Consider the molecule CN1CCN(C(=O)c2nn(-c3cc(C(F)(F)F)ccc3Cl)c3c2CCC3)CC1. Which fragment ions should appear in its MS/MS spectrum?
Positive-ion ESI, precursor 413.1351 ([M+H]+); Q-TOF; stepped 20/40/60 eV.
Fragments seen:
219.0061:19 285.0405:2[C13H9ClF3N2+] 312.0517:3[C14H10ClF3N3+] 313.0362:100[C14H9ClF3N2O+] 331.0465:2[C17H10ClF2N2O+] 356.0782:10[C16H14ClF3N3O+] 370.0941:19[C17H16ClF3N3O+] 413.1366:75[C19H21ClF3N4O+]
Collision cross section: 196.4
